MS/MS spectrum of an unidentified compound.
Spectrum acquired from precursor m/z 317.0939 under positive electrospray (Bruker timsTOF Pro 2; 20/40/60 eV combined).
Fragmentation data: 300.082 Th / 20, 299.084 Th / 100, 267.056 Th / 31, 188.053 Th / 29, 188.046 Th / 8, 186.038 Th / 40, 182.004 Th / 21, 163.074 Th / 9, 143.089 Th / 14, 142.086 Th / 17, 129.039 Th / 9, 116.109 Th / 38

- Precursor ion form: [M+H]+
- Neutral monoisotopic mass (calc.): 316.0871
- Formula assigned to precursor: C13H15F2N2O5+
- Major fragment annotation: 299.084 C13H13F2N2O4+, 267.056 C12H9F2N2O3+, 186.038 C8H6F2NO2+
- Formula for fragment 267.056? C12H9F2N2O3+
- Losses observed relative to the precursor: H2O (water) to 299.084
- What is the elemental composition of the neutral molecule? C13H14F2N2O5
- Sum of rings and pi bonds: 7
- Which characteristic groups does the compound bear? ester, amide, alcohol, methoxy, benzene ring, aryl fluoride
- Candidate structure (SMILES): COC(=O)c1cc(NC(=O)C(=O)NCC(C)O)c(F)cc1F
